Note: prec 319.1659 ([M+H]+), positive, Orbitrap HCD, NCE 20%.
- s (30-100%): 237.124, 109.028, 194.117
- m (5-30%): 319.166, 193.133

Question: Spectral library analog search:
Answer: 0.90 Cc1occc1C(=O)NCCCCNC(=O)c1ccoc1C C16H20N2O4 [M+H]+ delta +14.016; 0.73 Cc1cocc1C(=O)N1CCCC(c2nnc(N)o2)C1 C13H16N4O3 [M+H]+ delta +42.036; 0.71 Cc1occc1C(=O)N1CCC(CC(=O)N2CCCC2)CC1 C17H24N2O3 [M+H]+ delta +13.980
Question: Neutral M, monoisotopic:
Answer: 318.1580
Question: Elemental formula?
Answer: C17H22N2O4
Question: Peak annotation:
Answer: 237.124 C12H17N2O3+; 194.117 C11H16NO2+; 193.133 C11H17N2O+; 109.028 C6H5O2+
Question: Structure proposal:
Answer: Cc1ccc(C(=O)NCC(C)(C)CNC(=O)c2ccc(C)o2)o1
